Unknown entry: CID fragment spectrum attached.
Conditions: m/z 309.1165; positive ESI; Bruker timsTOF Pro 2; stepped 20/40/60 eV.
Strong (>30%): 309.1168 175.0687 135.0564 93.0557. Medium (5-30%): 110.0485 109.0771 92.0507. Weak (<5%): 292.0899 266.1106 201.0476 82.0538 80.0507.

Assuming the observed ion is [M+H]+, M is 309.1165 - 1.0073 = 308.1092 Da.
formula_candidates=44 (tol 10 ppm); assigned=C14H14F2N4O2; error=+2.4 ppm; rdbe=9
The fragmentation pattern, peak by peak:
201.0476 C8H7F2N2O2+, loss of C6H8N2
175.0687 C7H9F2N2O+, loss of C7H6N2O
82.0538 C4H6N2+, loss of C10H9F2N2O2
The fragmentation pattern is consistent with O=C(NCc1cccnc1)Nc1cccc(OCC(F)F)n1, formula C14H14F2N4O2.
